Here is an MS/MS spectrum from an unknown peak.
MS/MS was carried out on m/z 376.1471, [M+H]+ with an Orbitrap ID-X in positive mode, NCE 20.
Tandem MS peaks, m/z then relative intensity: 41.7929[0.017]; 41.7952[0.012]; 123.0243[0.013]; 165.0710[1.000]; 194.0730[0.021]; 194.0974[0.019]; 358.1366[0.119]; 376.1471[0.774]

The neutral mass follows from [M+H]+ as 376.1471 - 1.0073 = 375.1398 Da.
Elemental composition C21H23ClFNO2 (-0.8 ppm, RDBE 10), picked from 48 formulas within 5 ppm.
Key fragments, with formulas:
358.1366 C21H22ClFNO+, loss of water (H2O)
165.0710 C10H10FO+, loss of C11H14ClNO
Proposed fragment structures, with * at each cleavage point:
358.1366 *C1(c2ccc(Cl)cc2)CCN(CCCC(=O)c2ccc(F)cc2)CC1
165.0710 *CCCC(=O)c1ccc(F)cc1
Result: haloperidol | C21H23ClFNO2 | O=C(CCCN1CCC(O)(c2ccc(Cl)cc2)CC1)c1ccc(F)cc1
